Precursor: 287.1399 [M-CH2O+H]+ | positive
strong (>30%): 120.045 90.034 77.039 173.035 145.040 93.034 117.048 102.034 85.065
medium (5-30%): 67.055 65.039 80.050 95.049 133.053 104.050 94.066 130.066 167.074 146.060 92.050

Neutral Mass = 316.1423
Candidate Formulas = C18H16N6 (-1.4 ppm), C17H20N2O4 (+2.8 ppm), C11H21N6O3P (+6.1 ppm); 46 CHNOPSFCl formulas within 10 ppm
Formula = C17H20N2O4
Groups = benzene ring
Smiles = CCOC1(c2nc(C3COc4ccccc4O3)no2)CCCC1
Instrument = Bruker timsTOF Pro 2
Collision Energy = 60 eV
Ccs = 168.8
